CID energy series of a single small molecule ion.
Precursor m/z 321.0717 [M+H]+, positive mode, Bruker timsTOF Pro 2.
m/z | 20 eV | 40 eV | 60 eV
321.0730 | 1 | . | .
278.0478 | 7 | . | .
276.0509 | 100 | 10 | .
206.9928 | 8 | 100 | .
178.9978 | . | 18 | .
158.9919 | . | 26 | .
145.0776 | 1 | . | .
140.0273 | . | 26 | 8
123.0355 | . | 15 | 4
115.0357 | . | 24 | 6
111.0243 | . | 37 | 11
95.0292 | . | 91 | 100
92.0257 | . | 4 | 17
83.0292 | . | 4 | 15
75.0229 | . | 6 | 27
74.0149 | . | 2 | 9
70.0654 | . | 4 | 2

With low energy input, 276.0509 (C11H12F2NO3S+) is the prominent product ion; with high energy input, 95.0292 (C6H4F+) is.
{"fragments": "276.0509 C11H12F2NO3S+, 206.9928 C7H5F2O3S+, 178.9978 C6H5F2O2S+, 115.0357 C6H5F2+, 95.0292 C6H4F+, 92.0257 C6H4O+, 75.0229 C6H3+", "formula": "C12H14F2N2O4S", "smiles": "NC(=O)C1CCCN1S(=O)(=O)c1ccccc1OC(F)F"}
